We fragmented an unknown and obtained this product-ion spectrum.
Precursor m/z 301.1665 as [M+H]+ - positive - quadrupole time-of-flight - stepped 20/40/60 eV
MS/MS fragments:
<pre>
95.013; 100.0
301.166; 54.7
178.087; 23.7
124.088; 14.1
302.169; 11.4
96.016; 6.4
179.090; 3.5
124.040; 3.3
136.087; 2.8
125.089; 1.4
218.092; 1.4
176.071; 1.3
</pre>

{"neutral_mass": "300.1586", "precursor_ion": "C16H21N4O2+", "fragments": "178.087 C10H12NO2+; 124.088 C6H10N3+; 124.040 C6H6NO2+; 95.013 C5H3O2+", "formula": "C16H20N4O2", "rdbe": "9", "groups": "amide, aniline nitrogen, piperidine, furan", "smiles": "Cc1ccc(N(C)C2CCN(C(=O)c3ccoc3)CC2)nn1"}
